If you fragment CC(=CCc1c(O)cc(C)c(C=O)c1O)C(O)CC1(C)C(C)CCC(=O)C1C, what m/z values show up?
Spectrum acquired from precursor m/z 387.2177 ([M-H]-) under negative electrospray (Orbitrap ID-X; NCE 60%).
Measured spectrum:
{"mass": [95.0500, 133.1020, 135.0448, 136.0528, 159.0813, 161.0969, 163.0397, 164.0475, 165.0555, 175.0397, 177.0917, 203.0707, 205.0862],
 "y": [393, 141, 155, 315, 360, 206, 166, 343, 130, 509, 689, 568, 1000]}
